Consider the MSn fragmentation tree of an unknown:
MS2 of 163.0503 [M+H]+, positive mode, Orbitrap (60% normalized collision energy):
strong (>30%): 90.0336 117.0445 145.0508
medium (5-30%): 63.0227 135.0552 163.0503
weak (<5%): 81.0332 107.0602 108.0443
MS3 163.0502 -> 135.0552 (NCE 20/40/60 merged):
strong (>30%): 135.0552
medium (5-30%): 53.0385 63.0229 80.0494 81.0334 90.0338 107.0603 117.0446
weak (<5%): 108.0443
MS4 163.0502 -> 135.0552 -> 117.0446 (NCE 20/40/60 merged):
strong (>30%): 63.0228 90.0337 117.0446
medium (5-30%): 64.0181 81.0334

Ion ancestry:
C8H7N2O2+ -(CO)-> C7H7N2O+ -(H2O)-> C7H5N2+
formula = C8H6N2O2
smiles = [nH]1cnc2c(C(=O)O)cccc12
